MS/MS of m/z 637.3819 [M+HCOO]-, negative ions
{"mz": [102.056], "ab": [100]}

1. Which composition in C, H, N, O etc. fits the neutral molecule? C31H52N4O7
2. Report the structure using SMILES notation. CCCCCCCCCCCCCC(=O)NC(COC(=O)CN(C)C)C(OC(=O)CN(C)C)c1ccc([N+](=O)[O-])cc1
3. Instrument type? Orbitrap ID-X, MSn scans merged into one pseudo-MS2
4. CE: merged NCE 15/20/40/60
